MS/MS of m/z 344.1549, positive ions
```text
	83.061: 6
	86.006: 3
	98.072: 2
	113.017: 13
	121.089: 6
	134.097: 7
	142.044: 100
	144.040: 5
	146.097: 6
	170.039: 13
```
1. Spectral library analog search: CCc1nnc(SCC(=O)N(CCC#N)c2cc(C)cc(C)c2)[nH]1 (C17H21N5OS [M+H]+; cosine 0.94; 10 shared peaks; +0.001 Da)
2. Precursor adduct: [M+H]+
3. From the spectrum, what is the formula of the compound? C17H21N5OS
4. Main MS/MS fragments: 170.039 C6H8N3OS+; 142.044 C5H8N3S+; 134.097 C9H12N+; 113.017 C4H5N2S+; 83.061 C4H7N2+
5. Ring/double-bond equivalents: 10
6. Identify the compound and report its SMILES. CCc1nnc(SCC(=O)N(CCC#N)c2ccc(C)c(C)c2)[nH]1
7. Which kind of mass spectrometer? Bruker timsTOF Pro 2
8. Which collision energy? 40 eV
9. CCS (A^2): 182.4
